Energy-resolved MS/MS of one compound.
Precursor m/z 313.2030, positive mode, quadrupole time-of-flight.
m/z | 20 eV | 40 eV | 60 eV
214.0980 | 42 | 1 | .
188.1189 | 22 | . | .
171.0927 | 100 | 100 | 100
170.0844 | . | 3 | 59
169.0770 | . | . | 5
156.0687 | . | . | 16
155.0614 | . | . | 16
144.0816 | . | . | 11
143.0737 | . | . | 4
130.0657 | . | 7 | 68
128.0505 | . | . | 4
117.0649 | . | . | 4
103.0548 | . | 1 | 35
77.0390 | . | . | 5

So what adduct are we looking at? [M+H]+. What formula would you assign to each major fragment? 214.0980 C12H12N3O+; 188.1189 C11H14N3+; 171.0927 C11H11N2+; 170.0844 C11H10N2+; 156.0687 C10H8N2+; 155.0614 C10H7N2+. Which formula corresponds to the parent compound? C18H24N4O. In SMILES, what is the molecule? Cn1ccnc1C(NC(=O)NC1CCCCC1)c1ccccc1.
